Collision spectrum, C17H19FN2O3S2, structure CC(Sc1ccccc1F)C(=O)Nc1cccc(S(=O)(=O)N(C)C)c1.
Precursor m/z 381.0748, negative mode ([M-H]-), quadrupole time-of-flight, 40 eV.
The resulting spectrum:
strong (>30%): 127.0024 [C6H4FS-]
medium (5-30%): 199.0514 238.0337 [C14H8NOS-] 253.0638 [C11H13N2O3S-] 346.0460 [C16H14N2O3S2-]
weak (<5%): 145.0528 [C9H7NO-] 155.0044 [C6H5NO2S-] 185.0647 200.0391 216.0161 [C8H10NO2S2-] 301.9958 [C14H8NO3S2-] 307.0588 317.0419 [C15H13N2O2S2-]
Ion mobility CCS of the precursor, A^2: 187.3
